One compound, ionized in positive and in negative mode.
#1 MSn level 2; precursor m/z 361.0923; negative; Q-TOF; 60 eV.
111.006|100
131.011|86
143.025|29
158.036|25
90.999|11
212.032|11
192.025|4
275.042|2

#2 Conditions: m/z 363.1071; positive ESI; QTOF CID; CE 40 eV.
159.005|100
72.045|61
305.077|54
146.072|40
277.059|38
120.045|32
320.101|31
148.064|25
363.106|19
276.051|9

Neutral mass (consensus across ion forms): 362.0996 from 361.0923 as [M-H]-, 362.0998 from 363.1071 as [M+H]+
{"formula": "C17H13F3N4O2", "fragments": "from the [M-H]- precursor, 158.036 C8H4N3O-, 143.025 C8H3N2O-, 131.011 C6H2F3-, 111.006 C6HF2-, 90.999 C6F-", "smiles": "CN(C)c1nnc(-c2ccc(NC(=O)c3cc(F)c(F)c(F)c3)cc2)o1"}
